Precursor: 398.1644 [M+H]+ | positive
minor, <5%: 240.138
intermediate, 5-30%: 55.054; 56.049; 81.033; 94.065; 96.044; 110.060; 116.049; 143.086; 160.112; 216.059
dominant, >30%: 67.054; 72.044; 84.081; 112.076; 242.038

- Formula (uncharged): C20H23N5O2S
- Identify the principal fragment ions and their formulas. 242.038 C12H8N3OS+; 112.076 C6H10NO+; 84.081 C5H10N+
- Diagnostic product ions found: 84.081 = tetrahydropyridinium (piperidine type)
- Best-matching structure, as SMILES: CN(C)C(=O)N1CCC(C(=O)Nc2ncc(Cc3ccc(C#N)cc3)s2)CC1
- Instrument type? Orbitrap ID-X
- Collision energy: NCE 60%
